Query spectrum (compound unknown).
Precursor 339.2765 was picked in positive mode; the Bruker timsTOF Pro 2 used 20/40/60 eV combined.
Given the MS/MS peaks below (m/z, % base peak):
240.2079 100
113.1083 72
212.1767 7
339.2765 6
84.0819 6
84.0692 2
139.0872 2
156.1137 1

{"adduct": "[M+H]+", "neutral_mass": "338.2682", "precursor_ion": "C18H35N4O2+", "fragments": "240.2079 C13H26N3O+; 212.1767 C11H22N3O+; 113.1083 C6H13N2+; 84.0819 C5H10N+", "formula": "C18H34N4O2", "rdbe": "4", "smiles": "C1CCCN(C(=O)C(C)N2CCN(C(=O)NC(C)(C)C)CC2)CC1"}
